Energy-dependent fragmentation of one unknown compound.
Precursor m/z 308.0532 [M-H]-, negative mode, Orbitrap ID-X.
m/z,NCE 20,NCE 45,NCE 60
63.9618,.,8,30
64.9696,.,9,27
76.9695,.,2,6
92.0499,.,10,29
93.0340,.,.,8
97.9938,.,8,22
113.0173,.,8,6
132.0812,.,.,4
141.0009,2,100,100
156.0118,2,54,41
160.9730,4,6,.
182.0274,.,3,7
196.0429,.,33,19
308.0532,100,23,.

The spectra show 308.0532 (C13H14N3O2S2-) as the strongest signal at low energy, with 141.0009 (C6H5O2S-) taking its place at high energy.
Formula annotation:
C13H15N3O2S2
Best-matching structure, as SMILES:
O=S(=O)(NC1CCN(c2nccs2)C1)c1ccccc1
